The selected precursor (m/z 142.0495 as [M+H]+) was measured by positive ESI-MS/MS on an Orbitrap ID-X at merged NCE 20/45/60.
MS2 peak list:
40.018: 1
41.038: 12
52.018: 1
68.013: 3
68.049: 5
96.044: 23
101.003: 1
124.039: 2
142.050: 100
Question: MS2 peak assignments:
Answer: 96.044 C5H6NO+; 68.049 C4H6N+; 68.013 C3H2NO+
Question: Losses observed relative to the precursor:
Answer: CH2O2 (formic acid (or H2O + CO)) to 96.044; C3H6O2 (C3H6O2 (methyl acetate or propionic acid)) to 68.013
Question: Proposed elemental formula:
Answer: C6H7NO3
Question: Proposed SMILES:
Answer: CCc1nc(C(=O)O)co1
